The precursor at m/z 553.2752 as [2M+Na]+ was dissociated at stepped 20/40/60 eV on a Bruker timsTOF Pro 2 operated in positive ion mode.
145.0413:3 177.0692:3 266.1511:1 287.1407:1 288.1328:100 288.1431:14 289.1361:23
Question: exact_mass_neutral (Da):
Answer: 265.1426
Question: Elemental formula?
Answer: C13H19N3O3
Question: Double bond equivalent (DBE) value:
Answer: 6
Question: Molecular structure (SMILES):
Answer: CC(C)c1cc(C(=O)NCC2(C(=O)O)CCC2)n[nH]1
